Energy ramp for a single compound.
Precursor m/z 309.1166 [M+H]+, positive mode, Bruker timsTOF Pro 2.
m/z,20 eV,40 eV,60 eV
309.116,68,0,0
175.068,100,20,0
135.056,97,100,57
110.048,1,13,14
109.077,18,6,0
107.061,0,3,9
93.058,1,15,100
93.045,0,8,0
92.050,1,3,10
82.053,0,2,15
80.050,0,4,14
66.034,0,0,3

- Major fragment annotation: 175.068 C7H9F2N2O+; 82.053 C4H6N2+; 80.050 C5H6N+
- Identify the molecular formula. C14H14F2N4O2
- SMILES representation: c1cnccc1CNC(=O)Nc1cccc(OCC(F)F)n1
